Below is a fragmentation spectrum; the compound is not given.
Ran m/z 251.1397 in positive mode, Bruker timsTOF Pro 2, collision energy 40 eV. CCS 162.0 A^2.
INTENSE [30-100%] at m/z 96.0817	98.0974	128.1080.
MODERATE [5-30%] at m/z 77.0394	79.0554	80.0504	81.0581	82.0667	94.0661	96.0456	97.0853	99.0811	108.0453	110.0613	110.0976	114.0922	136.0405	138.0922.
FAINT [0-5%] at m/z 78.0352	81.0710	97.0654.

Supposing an [M+H]+ ion, M works out to 251.1397 - 1.0073 = 250.1324 Da.
Candidates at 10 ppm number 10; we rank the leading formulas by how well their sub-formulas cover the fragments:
C13H18N2O3 +2.7 ppm, 90%
C7H19N6O2P +6.8 ppm, 90%
C8H19ClN6O +6.1 ppm, 71%
C10H19FN2O4 -1.8 ppm, 69%
C11H15FN6 -7.2 ppm, 52%
Result: C13H18N2O3 (+2.7 ppm, RDBE 6). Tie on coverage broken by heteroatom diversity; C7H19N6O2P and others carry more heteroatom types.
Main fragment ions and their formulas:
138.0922 C8H12NO+, loss of C5H7NO2
128.1080 C7H14NO+, loss of C6H5NO2
114.0922 C6H12NO+, loss of C7H7NO2
99.0811 C6H11O+, loss of C7H8N2O2
98.0974 C6H12N+, loss of C7H7NO3
96.0817 C6H10N+, loss of C7H9NO3
96.0456 C5H6NO+, loss of C8H13NO2
94.0661 C6H8N+, loss of C7H11NO3
79.0554 C6H7+, loss of C7H12N2O3
Best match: CC1C(O)CCCN1C(=O)COc1cccnc1 [C13H18N2O3]
